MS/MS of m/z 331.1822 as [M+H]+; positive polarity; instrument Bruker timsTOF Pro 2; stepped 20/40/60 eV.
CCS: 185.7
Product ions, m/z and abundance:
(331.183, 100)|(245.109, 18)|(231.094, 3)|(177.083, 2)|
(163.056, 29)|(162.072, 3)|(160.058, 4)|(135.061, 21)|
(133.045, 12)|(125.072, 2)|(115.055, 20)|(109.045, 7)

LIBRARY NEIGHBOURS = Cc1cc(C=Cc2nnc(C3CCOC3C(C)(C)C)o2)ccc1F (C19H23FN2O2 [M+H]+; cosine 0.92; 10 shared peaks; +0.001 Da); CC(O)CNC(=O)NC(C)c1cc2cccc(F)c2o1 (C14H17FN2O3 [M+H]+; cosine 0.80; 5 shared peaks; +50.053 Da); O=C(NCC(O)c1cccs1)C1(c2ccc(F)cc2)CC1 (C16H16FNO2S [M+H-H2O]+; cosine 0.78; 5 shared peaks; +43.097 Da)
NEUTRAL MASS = 330.1744
FORMULA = C19H23FN2O2
PRECURSOR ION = C19H24FN2O2+
SMILES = CC(=Cc1nnc(C2CCOC2C(C)(C)C)o1)c1ccccc1F
NAME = 2-[(2S,3S)-2-tert-butyloxolan-3-yl]-5-[2-(2-fluorophenyl)prop-1-en-1-yl]-1,3,4-oxadiazole
